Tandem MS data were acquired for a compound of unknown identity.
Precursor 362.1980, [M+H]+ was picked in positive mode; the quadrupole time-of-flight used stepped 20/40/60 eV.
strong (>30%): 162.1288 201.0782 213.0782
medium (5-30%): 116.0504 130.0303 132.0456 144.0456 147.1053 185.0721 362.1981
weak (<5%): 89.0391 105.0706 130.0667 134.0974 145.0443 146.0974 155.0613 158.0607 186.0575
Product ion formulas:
213.0782 C11H9N4O+, 201.0782 C10H9N4O+, 162.1288 C11H16N+, 147.1053 C10H13N+, 116.0504 C8H6N+
Give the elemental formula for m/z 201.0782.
C10H9N4O+
What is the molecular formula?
C21H23N5O
Annotated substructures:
aniline nitrogen; benzene ring; pyrimidine
Structure, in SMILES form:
CCc1ccc(NCc2nnc3n(C)c(=O)c4ccccc4n23)cc1CC
